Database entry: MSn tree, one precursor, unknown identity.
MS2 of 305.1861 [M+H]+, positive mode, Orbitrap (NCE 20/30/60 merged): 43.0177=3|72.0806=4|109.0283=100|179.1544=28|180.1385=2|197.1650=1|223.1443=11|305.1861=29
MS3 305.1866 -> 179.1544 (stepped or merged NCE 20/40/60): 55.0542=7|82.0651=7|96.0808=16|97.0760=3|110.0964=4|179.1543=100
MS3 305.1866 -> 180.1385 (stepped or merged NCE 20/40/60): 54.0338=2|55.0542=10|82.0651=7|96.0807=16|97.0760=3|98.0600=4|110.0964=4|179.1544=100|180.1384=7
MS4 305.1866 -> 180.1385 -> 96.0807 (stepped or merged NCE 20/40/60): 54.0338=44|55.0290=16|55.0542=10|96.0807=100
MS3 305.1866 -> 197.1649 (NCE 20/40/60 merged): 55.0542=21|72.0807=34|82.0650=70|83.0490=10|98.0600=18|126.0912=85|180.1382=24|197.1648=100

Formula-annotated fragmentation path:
C17H25N2O3+ -(C6H6O3)-> C11H19N2+
C17H25N2O3+ -(C6H7NO2)-> C11H18NO+ -(C5H8O)-> C6H10N+
C17H25N2O3+ -(C6H4O2)-> C11H21N2O+
- Give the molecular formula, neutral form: C17H24N2O3
- Elucidated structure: Cc1occc1C(=O)N1CCC(CC(=O)N2CCCC2)CC1
